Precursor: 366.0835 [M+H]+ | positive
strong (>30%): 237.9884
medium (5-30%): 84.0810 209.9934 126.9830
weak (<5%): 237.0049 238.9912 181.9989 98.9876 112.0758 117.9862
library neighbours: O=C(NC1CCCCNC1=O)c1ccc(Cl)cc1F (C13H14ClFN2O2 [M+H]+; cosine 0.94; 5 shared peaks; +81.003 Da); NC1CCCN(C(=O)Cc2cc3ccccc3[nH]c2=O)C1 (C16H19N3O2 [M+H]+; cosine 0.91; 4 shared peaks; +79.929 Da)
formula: C14H15ClF3N3O3
precursor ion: C14H16ClF3N3O3+
smiles: O=C(NC1CCCCNC1=O)c1cnc(OCC(F)(F)F)c(Cl)c1
instrument: Bruker timsTOF Pro 2
collision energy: 40 eV
ccs: 244.7
